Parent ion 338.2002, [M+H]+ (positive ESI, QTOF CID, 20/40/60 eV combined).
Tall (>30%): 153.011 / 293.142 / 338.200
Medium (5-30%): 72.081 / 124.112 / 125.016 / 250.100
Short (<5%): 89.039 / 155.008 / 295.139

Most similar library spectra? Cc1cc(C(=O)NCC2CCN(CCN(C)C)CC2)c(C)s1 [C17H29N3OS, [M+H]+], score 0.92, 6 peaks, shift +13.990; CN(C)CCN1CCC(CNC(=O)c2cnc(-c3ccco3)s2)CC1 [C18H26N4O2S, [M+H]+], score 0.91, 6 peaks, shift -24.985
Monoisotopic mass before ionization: 337.1921
Formula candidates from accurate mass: C15H29ClFN3O2 (-0.9 ppm), C18H28ClN3O (+2.5 ppm), C11H24F5N5O (+8.4 ppm), C19H31NS2 (+9.3 ppm), C12H27N5O6 (-9.5 ppm); 25 CHNOPSFCl formulas within 10 ppm
Proposed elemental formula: C18H28ClN3O
Give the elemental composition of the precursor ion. C18H29ClN3O+
Annotated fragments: 293.142 C16H22ClN2O+; 153.011 C8H6ClO+; 125.016 C7H6Cl+
What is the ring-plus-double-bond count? 6
What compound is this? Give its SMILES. Cc1cccc(C(=O)NCC2CCN(CCN(C)C)CC2)c1Cl
